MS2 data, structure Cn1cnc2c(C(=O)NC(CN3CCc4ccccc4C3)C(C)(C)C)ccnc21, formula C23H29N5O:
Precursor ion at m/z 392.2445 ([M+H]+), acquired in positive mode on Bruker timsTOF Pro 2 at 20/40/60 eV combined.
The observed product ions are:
up to 5%: m/z 177.0781 [C8H9N4O+] / 189.0774 [C9H9N4O+]
5 to 30%: m/z 132.0561 [C7H6N3+] / 146.0969 [C10H12N+]
over 30%: m/z 159.0672 [C8H7N4+] / 259.1561 [C14H19N4O+] / 392.2453 [C23H30N5O+]
CCS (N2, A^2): 199.2
